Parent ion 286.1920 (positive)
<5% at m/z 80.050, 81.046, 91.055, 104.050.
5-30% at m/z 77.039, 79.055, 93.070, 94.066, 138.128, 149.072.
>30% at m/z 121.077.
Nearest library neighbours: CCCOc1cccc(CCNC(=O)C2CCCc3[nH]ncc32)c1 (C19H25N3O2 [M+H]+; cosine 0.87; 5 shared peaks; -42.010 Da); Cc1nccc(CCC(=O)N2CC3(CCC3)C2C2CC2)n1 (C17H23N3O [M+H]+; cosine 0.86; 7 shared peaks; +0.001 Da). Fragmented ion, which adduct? [M+H]+. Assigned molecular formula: C17H23N3O. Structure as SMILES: O=C(NCC1CC2C=CC1CC2)C1CCc2cn[nH]c2C1. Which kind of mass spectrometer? Bruker timsTOF Pro 2. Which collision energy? 40 eV. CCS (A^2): 179.7.
